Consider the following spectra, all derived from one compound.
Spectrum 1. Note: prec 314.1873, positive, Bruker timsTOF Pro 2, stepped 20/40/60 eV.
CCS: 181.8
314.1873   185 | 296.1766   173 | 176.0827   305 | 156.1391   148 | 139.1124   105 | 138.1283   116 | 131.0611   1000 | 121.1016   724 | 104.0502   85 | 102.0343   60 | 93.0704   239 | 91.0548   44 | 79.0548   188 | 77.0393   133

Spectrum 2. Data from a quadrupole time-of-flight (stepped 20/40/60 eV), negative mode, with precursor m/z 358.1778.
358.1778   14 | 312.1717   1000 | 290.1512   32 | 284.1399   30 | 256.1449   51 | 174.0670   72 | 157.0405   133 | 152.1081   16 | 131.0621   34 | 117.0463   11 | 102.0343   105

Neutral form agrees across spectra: 313.1800 from 314.1873 as [M+H]+, 313.1796 from 358.1778 as [M+HCOO]-.
Formula	C18H23N3O2
Fragments	from the [M+HCOO]- precursor, 312.1717 C18H22N3O2-; 256.1449 C15H18N3O-; 174.0670 C9H8N3O-; 157.0405 C9H5N2O-; 102.0343 C7H4N-
Smiles	N#Cc1ccc(NCC(=O)N2CCC(O)C23CCCCC3)cc1
